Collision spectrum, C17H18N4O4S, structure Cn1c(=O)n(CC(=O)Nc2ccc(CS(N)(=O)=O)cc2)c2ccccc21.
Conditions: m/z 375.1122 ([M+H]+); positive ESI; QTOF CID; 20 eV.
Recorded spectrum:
# abundant
161.0715 [C9H9N2O+]	189.0663 [C10H9N2O2+]
# less abundant
294.1235 [C17H16N3O2+]	375.1126 [C17H19N4O4S+]
Ion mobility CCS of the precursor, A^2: 180.6
